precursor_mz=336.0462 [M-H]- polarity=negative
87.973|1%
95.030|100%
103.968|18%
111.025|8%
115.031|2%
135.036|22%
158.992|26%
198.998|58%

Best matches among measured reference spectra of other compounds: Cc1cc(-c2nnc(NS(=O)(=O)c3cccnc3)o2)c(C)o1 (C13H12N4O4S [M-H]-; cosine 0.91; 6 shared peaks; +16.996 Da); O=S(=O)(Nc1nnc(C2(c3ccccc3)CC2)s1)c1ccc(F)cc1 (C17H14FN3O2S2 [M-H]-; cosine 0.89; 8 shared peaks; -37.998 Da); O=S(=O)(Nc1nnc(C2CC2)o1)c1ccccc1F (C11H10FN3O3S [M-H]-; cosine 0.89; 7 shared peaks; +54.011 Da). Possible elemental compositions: C14H12FN3O4S (+0.7 ppm), C10H17ClN5O2PS (+1.7 ppm), C13H14ClF2NO5 (+1.8 ppm), C8H14F3N3O6S (-6.1 ppm), C7H12F4N5O4P (-8.4 ppm); 96 CHNOPSFCl formulas within 10 ppm. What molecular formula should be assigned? C14H12FN3O4S. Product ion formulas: 158.992 C6H4FO2S-, 95.030 C6H4F-. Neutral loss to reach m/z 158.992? C8H7N3O2. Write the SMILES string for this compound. Cc1cc(-c2nnc(NS(=O)(=O)c3ccc(F)cc3)o2)c(C)o1. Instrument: Bruker timsTOF Pro 2. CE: 60 eV. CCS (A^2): 177.9.
